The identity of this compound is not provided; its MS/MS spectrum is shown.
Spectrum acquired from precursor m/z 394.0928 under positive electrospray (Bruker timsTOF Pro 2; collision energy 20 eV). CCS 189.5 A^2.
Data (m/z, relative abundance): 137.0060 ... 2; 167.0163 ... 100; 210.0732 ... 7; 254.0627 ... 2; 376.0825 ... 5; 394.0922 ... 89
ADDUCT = [M+H]+
FORMULA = C19H17F2NO4S
SMILES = N1(C(=O)c2cc3c(s2)CCOC3)CC(C(=O)O)C(c2ccc(F)cc2F)C1
